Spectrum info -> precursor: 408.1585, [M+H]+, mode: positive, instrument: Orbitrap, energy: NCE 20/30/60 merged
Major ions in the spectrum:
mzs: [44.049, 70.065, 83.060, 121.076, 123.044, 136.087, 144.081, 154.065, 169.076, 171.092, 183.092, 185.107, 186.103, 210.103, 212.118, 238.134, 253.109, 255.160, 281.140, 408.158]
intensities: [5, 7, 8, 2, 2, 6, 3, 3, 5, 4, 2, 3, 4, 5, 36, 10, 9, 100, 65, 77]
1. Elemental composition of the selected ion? C22H23ClN5O+
2. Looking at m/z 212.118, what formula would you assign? C13H14N3+
3. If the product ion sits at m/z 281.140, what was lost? C6H6ClN
4. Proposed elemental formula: C22H22ClN5O
5. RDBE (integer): 14
6. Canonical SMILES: Cc1ccccc1-c1ccc(N2CCN(C(=O)Nc3ccccc3Cl)CC2)nn1
